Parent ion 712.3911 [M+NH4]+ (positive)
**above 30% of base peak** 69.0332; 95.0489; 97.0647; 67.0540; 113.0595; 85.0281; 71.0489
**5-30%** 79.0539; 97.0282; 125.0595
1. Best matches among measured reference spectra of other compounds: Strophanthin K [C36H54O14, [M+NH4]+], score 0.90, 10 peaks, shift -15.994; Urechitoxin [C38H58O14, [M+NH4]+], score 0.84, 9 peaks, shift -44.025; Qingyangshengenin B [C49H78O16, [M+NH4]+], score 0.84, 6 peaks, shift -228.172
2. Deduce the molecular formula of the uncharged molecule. C36H54O13
3. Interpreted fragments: 97.0647 C6H9O+; 95.0489 C6H7O+; 69.0332 C4H5O+
4. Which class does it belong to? Steroid lactones
5. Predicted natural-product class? Terpenoids > Steroids > Cardenolides
6. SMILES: COC1CC(OC2CCC3(C=O)C(CCC4C3CCC3(C)C(C5=CC(=O)OC5)CCC43O)C2)OC(C)C1OC1OC(CO)C(O)C(O)C1O
7. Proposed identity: Boivinide c
8. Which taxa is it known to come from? Strophanthus boivinii
9. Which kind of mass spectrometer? Orbitrap ID-X
10. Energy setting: NCE 60%
